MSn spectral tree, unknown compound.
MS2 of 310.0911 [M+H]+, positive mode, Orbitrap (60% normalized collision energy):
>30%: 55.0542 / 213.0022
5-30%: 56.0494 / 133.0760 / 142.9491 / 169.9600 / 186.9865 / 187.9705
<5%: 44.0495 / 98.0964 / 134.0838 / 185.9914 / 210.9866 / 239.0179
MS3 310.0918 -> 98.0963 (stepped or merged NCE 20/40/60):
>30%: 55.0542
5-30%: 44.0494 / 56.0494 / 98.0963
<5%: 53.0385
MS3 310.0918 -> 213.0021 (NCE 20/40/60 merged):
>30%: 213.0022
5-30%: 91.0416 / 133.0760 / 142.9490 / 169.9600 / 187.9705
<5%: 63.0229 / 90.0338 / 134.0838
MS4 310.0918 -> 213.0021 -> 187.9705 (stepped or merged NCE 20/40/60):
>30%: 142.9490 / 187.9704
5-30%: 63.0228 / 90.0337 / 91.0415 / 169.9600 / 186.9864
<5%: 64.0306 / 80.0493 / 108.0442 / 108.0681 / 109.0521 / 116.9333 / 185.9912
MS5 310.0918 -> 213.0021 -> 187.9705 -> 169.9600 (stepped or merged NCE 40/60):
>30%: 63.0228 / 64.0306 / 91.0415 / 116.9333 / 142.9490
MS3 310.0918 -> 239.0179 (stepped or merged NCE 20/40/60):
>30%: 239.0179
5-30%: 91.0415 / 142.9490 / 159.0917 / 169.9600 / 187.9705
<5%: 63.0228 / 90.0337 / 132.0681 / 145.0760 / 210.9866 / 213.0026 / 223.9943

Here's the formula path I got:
C14H21BrN3+ -(C8H9BrN2)-> C6H12N+
C14H21BrN3+ -(C6H11N)-> C8H10BrN2+
C14H21BrN3+ -(C4H9N)-> C10H12BrN2+
{"formula": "C14H20BrN3", "smiles": "Cc1nc(N2CCN(CC3CC3)CC2)ccc1Br", "name": "1-(5-Bromo-6-methylpyridin-2-yl)-4-(cyclopropylmethyl)piperazine"}
